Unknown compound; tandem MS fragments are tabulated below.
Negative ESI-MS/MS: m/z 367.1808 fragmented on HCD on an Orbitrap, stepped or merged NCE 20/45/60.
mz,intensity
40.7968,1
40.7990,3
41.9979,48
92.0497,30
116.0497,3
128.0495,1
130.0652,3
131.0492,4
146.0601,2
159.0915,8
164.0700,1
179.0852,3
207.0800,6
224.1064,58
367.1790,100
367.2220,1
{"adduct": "[M-H]-", "formula": "C25H24N2O", "smiles": "O=C(CC(c1ccccc1)c1ccccc1)NCCc1c[nH]c2ccccc12"}
